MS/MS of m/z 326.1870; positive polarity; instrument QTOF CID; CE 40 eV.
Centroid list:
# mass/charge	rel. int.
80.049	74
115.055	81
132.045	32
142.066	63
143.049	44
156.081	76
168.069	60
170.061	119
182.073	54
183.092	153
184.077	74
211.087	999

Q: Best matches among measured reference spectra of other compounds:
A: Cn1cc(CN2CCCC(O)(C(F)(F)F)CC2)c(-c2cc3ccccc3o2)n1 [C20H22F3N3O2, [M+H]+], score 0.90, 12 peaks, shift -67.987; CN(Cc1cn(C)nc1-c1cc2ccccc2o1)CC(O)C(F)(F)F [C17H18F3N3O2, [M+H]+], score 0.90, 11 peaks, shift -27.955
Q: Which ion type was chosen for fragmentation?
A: [M+H]+
Q: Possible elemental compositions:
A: C12H23N9S (0.0 ppm), C19H23N3O2 (+2.1 ppm), C14H23F4N3O (+6.1 ppm), C16H27N3O2S (-8.2 ppm), C16H24F5N (-9.7 ppm); 27 CHNOPSFCl formulas within 10 ppm
Q: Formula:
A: C19H23N3O2
Q: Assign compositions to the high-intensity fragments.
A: 211.087 C13H11N2O+; 183.092 C12H11N2+; 168.069 C11H8N2+; 80.049 C5H6N+
Q: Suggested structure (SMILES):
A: COC1CC(N(C)Cc2cn(C)nc2-c2cc3ccccc3o2)C1
